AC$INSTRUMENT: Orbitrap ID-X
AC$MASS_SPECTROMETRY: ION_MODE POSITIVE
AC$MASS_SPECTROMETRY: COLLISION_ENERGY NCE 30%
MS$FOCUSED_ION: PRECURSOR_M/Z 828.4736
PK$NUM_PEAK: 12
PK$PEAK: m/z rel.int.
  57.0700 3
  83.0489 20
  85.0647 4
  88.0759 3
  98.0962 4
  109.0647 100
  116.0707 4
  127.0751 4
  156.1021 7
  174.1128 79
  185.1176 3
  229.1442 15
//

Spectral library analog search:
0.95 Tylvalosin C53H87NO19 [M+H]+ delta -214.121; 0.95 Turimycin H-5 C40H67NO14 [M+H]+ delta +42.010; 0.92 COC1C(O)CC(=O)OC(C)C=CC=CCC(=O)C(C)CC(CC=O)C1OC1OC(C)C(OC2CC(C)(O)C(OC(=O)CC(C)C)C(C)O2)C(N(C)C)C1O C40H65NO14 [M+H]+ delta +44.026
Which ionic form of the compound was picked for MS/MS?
[M+H]+
Mass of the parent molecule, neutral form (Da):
827.4667
Provide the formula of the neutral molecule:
C42H69NO15
Peak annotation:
229.1442 C12H21O4+, 174.1128 C8H16NO3+, 156.1021 C8H14NO2+, 127.0751 C7H11O2+, 109.0647 C7H9O+, 98.0962 C6H12N+, 85.0647 C5H9O+, 83.0489 C5H7O+
What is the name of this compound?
josamycin
Resolved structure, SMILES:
COC1C(OC(C)=O)CC(=O)OC(C)CC=CC=CC(O)C(C)CC(CC=O)C1OC1OC(C)C(OC2CC(C)(O)C(OC(=O)CC(C)C)C(C)O2)C(N(C)C)C1O
